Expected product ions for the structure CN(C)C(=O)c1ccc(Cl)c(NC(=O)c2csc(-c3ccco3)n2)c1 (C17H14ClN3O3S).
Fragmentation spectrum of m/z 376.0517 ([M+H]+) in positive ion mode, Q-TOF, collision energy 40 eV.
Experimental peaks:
+++, > 30 %: 177.9965 | ++, 5–30 %: 106.0294, 150.0015, 295.0180 | +, ≤ 5 %: 196.0070, 267.0234, 330.9950, 358.0423
